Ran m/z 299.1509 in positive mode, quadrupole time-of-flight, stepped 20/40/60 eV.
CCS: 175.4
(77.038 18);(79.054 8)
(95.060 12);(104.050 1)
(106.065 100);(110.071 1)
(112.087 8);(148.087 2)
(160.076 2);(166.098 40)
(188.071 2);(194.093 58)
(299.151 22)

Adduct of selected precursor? [M+H]+. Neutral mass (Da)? 298.1430. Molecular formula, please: C16H18N4O2. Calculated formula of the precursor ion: C16H19N4O2+. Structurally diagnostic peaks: 77.038 = phenyl. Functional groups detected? amide; lactam; benzene ring; pyrazole. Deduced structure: Cc1n[nH]c(C)c1NC(=O)C1CC(=O)N(c2ccccc2)C1.
